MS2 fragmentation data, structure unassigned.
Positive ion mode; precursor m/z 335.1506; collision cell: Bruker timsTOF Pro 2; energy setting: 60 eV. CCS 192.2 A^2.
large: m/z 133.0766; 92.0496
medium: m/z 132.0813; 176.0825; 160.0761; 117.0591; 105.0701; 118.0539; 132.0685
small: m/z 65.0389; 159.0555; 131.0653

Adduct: [M+H]+
Formula: C19H18N4O2
Smiles: Cc1ccc2ncc(C(=O)NC(C)c3ccc4c(c3)CC(=O)N4)n2c1
